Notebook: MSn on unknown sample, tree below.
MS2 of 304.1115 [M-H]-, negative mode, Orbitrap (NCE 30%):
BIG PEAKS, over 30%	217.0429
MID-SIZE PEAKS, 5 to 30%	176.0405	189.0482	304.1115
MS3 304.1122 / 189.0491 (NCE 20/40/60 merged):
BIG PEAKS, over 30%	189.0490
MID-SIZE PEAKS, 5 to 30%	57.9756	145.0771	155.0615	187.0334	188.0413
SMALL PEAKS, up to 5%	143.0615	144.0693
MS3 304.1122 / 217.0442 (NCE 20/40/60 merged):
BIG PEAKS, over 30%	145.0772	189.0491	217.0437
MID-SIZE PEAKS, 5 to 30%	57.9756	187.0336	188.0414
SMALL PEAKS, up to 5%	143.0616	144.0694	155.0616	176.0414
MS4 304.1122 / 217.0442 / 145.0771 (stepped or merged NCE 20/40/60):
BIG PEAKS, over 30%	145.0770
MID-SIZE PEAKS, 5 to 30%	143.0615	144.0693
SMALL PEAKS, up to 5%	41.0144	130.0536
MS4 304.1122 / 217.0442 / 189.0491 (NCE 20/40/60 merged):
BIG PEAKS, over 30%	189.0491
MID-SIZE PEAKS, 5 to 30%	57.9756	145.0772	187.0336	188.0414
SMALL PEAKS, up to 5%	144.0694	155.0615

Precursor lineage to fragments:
C15H18N3O2S-, minus C5H9NO2 gives C10H9N2S-
C15H18N3O2S-, minus C4H9NO gives C11H9N2OS-, minus C2OS gives C9H9N2-
C15H18N3O2S-, minus C4H9NO gives C11H9N2OS-, minus CO gives C10H9N2S-
What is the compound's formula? C15H19N3O2S
Inferred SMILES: Cc1ccc2[nH]c(SCC(=O)N3CCOCC3)nc2c1C
